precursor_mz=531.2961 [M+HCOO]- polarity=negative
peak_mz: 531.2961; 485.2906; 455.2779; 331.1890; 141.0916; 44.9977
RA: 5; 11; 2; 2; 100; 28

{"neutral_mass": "486.2981", "candidate_formulas": "C29H42O6 (-0.5 ppm), C22H48ClN2O5P (-2.1 ppm), C30H43FO2S (+2.3 ppm); 58 CHNOPSFCl formulas within 5 ppm", "formula": "C29H42O6", "precursor_ion": "C30H43O8-", "fragments": "485.2906 C29H41O6-, 141.0916 C8H13O2-, 44.9977 CHO2-", "neutral_losses": "CH2O2 (formic acid from the adduct) to 485.2906", "groups": "ester; ketone; alcohol; steroid-type tetracycle", "smiles": "C1CCC(CCC(=O)OCC(=O)C2(O)CCC3C4CCC5=CC(=O)CCC5(C)C4C(O)CC32C)C1", "name": "Hydrocortisone cypionate", "instrument": "Orbitrap ID-X", "collision_energy": "15% (normalized)"}
